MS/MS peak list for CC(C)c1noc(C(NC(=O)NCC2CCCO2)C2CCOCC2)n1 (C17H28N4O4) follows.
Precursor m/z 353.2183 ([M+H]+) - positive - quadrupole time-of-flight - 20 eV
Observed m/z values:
> 30 %: m/z 102.0919 [C5H12NO+] 114.0921 [C6H12NO+] 226.1555 [C11H20N3O2+]
5–30 %: m/z 97.0658 [C6H9O+] 353.2199 [C17H29N4O4+]
≤ 5 %: m/z 85.0657 [C5H9O+] 252.1349 [C12H18N3O3+]
